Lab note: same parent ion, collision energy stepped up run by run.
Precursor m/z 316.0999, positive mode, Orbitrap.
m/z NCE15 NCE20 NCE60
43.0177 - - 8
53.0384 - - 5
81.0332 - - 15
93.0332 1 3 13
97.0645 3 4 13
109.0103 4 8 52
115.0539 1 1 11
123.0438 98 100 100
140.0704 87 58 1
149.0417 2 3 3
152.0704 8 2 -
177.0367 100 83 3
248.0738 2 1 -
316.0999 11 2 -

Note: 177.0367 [C10H9OS+] is the top peak at low CE, replaced by 123.0438 [C7H7O2+] once the energy is high.
Precursor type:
[M+H]+
Elemental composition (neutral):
C17H17NO3S
Q: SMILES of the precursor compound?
Cc1cc(C(=O)NCC(c2ccsc2)c2ccco2)c(C)o1
